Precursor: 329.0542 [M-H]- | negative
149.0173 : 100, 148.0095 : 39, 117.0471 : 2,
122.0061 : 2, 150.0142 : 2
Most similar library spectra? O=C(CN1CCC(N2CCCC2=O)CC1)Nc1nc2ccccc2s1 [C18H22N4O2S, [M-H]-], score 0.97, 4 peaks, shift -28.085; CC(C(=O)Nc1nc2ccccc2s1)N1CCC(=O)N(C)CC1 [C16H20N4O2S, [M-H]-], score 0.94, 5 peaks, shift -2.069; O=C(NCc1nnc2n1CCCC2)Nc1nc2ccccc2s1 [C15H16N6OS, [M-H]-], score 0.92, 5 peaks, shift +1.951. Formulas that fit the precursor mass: C7H7F5N8O2 (+0.8 ppm), C7H16ClFN8S2 (+0.9 ppm), C15H14N4OS2 (+1.7 ppm), C19H16ClFS (-9.2 ppm); 98 CHNOPSFCl formulas within 10 ppm. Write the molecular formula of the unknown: C15H14N4OS2. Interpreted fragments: 149.0173 C7H5N2S-; 148.0095 C7H4N2S-. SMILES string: O=C(Nc1nc2ccccc2s1)C1CCCN1c1nccs1. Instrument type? Bruker timsTOF Pro 2. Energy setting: 60 eV. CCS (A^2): 179.0.
